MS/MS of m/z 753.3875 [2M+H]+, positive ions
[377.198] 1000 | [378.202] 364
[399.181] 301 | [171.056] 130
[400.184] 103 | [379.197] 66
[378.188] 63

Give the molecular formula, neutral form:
C22H24N4O2
Label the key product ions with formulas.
377.198 C22H25N4O2+; 171.056 C10H7N2O+
Assigned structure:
CCN(CC)C(=O)Cc1ccc(NC(=O)c2ccn(-c3ccccc3)n2)cc1
Compound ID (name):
N-{4-[(diethylcarbamoyl)methyl]phenyl}-1-phenyl-1H-pyrazole-3-carboxamide
MS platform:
Bruker timsTOF Pro 2
CE:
40 eV
CCS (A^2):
281.9
